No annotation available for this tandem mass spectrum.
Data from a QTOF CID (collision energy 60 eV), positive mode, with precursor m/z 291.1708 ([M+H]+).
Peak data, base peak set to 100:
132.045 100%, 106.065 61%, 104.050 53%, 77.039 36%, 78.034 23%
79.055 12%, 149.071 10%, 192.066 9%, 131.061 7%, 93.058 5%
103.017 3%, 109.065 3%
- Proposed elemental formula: C16H22N2O3
- Inferred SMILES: COC(=O)CNc1ccc(C(=O)NC2CCCCC2)cc1
